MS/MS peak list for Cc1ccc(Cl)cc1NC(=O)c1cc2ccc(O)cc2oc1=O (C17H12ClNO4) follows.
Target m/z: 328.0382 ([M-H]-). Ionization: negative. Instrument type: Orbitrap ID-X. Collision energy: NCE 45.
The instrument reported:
strong (>30%): 161.0231
medium (5-30%): 133.0284 284.0464
weak (<5%): 117.0335 140.0262 216.0569 242.0361 328.0360
